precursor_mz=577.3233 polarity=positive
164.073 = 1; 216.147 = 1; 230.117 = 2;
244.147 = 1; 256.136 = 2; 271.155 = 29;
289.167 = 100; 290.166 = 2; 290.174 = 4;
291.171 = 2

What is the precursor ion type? [2M+H]+. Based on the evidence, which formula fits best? C15H20N4O2. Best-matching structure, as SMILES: c1c(C(=O)Nc2[nH]nc(CC)c2C)cc(C(C)C)nc1O. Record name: N-(3-ethyl-4-methyl-1H-pyrazol-5-yl)-2-hydroxy-6-(propan-2-yl)pyridine-4-carboxamide. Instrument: Bruker timsTOF Pro 2. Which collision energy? stepped 20/40/60 eV. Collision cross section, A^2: 260.5.
